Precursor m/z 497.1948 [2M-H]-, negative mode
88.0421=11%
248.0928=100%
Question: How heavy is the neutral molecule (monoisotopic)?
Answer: 249.1001
Question: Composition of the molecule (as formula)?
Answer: C13H15NO4
Question: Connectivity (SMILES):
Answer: O=C(O)CCNC(=O)C1CCOc2ccccc21
Question: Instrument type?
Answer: Bruker timsTOF Pro 2
Question: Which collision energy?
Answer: stepped 20/40/60 eV
